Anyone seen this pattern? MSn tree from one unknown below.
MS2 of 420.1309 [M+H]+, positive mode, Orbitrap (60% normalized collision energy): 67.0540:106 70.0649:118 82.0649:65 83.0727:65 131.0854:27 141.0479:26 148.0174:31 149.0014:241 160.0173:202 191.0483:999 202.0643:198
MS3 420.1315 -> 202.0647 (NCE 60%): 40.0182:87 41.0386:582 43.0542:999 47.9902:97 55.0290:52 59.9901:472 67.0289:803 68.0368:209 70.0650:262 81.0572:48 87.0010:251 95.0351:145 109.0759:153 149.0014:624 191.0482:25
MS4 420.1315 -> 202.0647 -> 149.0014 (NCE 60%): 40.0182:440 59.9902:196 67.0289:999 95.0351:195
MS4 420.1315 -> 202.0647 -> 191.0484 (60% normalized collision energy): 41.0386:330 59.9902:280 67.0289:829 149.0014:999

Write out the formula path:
C16H21F3N5O3S+ -(C9H9F3N2O)-> C7H12N3O2S+
{"formula": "C16H20F3N5O3S", "name": "2-[(1-{[1-(propan-2-yl)-1H-imidazol-4-yl]sulfonyl}piperidin-4-yl)oxy]-4-(trifluoromethyl)pyrimidine", "smiles": "c1(C(F)(F)F)ccnc(OC2CCN(S(=O)(=O)c3cn(C(C)C)cn3)CC2)n1"}
